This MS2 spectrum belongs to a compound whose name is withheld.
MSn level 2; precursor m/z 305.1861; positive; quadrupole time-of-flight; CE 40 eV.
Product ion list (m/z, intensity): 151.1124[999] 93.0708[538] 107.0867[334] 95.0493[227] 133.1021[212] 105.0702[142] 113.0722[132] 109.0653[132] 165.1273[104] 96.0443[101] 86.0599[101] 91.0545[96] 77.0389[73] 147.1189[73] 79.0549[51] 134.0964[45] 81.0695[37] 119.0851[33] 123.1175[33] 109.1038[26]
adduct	[M+H]+
formula	C17H24N2O3
smiles	Cc1noc(C)c1NC(=O)CC12CC3CC(CC(O)(C3)C1)C2
name	N-(3,5-dimethyl-1,2-oxazol-4-yl)-2-(3-hydroxyadamantan-1-yl)acetamide
